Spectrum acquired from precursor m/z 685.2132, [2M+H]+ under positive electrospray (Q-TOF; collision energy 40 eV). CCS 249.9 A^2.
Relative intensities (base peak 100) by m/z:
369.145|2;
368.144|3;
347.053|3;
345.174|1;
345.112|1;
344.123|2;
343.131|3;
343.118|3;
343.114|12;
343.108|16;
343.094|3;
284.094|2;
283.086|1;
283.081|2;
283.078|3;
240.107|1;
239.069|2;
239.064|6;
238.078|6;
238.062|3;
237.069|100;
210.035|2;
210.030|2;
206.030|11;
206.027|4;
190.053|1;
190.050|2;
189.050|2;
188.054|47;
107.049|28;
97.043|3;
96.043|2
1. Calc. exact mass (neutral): 342.1038
2. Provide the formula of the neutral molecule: C18H18N2O3S
3. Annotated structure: CC1Sc2ccc(C(=O)N(C)Cc3ccc(O)cc3)cc2NC1=O
4. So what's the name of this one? N-[(4-hydroxyphenyl)methyl]-N,2-dimethyl-3-oxo-3,4-dihydro-2H-1,4-benzothiazine-6-carboxamide
